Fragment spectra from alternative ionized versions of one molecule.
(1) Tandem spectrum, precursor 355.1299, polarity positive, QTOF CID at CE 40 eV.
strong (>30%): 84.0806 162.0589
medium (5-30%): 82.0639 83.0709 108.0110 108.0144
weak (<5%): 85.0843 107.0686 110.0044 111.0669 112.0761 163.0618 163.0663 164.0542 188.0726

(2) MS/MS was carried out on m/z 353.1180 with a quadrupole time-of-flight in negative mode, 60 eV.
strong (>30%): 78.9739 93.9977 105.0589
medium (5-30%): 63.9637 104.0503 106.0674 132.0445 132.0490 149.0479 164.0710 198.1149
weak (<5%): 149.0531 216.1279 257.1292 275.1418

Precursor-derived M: 354.1226 from 355.1299 as [M+H]+, 354.1253 from 353.1180 as [M-H]-.
What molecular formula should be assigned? C16H22N2O5S. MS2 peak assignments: from the [M-H]- precursor, 164.0710 C9H10NO2-; 132.0445 C8H6NO-; 105.0589 C7H7N-; 93.9977 CH4NO2S-; 78.9739 HNO2S-. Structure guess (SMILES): COC(=O)c1cccc(NC(=O)C2CCN(S(C)(=O)=O)CC2)c1C.
